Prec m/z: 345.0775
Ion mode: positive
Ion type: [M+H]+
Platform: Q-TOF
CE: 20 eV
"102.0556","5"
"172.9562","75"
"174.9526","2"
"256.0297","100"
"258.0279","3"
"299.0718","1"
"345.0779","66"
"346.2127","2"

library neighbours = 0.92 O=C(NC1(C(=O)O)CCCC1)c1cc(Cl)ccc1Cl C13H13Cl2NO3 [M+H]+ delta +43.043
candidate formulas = C9H15F3N6OS2 (+0.4 ppm), C15H18Cl2N2O3 (+2.3 ppm), C11H11ClF2N8O (-3.0 ppm), C10H16Cl2F2N6O (-8.3 ppm); 116 CHNOPSFCl formulas within 10 ppm
formula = C15H18Cl2N2O3
fragments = 256.0297 C12H12Cl2NO+; 172.9562 C7H3Cl2O+; 102.0556 C4H8NO2+
groups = carboxylic acid, amide, tertiary amine, benzene ring, piperidine, aryl chloride
name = 2-{[1-(2,6-dichlorobenzoyl)piperidin-4-yl](methyl)amino}acetic acid
smiles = c1ccc(Cl)c(C(=O)N2CCC(N(C)CC(=O)O)CC2)c1Cl
